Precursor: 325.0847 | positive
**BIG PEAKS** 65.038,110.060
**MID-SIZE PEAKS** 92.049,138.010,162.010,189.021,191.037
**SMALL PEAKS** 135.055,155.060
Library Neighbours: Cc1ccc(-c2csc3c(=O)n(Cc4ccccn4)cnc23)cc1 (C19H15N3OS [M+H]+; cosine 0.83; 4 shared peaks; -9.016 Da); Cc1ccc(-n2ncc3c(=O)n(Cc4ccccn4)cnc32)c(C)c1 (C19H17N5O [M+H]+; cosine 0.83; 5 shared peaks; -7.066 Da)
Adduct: [M+H]+
Neutral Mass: 324.0778
Formula: C17H13ClN4O
Smiles: O=C(NCc1ccccn1)c1ccnc(-c2ccc(Cl)cc2)n1
Instrument: Orbitrap ID-X
Collision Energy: NCE 60
